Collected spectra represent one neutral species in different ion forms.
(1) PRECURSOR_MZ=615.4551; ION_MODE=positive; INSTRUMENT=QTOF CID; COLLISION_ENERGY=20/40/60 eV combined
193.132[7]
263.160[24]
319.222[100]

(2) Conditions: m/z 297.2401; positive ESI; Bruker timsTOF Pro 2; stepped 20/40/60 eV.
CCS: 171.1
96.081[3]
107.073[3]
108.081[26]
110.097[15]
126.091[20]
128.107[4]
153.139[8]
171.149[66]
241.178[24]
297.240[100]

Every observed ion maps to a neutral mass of 296.2329 from 615.4551 as [2M+Na]+, 296.2328 from 297.2401 as [M+H]+.
Formula	C14H28N6O
Fragments	from the [M+H]+ precursor, 241.178 C10H21N6O+, 171.149 C9H19N2O+, 126.091 C7H12NO+, 110.097 C7H12N+, 108.081 C7H10N+
Smiles	n1nnn(C(C)(C)C)c1CN1CCCC(O)(CN(C)C)C1
